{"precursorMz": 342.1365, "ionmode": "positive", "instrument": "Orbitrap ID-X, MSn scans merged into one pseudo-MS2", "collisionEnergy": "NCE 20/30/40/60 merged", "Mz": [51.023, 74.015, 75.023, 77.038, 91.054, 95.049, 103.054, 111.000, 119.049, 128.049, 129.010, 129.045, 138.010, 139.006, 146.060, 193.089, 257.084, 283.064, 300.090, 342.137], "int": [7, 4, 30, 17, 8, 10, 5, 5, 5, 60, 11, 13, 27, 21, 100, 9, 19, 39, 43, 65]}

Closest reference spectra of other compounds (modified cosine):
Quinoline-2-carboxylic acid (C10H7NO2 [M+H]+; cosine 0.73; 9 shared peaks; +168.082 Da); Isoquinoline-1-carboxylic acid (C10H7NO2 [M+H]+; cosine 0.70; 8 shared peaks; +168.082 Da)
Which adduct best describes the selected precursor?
[M+H]+
Candidate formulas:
C14H25F2NO2S2 (-0.7 ppm), C19H20ClN3O (-0.8 ppm), C11H24ClN5O3S (+1.1 ppm), C14H17F2N5O3 (-2.1 ppm), C16H21ClFN3O2 (-4.1 ppm); 25 CHNOPSFCl formulas within 5 ppm
Formula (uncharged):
C19H20ClN3O
Which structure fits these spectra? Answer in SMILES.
CC(C)NC(=O)N1CC(c2ccccc2)C(c2ccc(Cl)cc2)=N1
